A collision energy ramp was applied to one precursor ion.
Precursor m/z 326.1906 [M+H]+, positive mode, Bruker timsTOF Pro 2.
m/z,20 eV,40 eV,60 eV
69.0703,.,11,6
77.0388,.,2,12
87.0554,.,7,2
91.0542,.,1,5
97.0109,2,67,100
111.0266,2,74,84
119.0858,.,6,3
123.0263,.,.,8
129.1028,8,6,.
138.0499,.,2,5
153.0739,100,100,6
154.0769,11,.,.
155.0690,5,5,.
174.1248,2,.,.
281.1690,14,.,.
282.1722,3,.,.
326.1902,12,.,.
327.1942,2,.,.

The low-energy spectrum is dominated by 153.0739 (C9H13S+), the high-energy spectrum by 97.0109 (C5H5S+).
Assigned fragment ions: 281.1690 C15H25N2OS+; 153.0739 C9H13S+; 97.0109 C5H5S+; 69.0703 C5H9+. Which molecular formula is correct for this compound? C16H27N3O2S. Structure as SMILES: CC(C)N(CC(N)=O)CC(=O)NC(c1cccs1)C(C)(C)C.
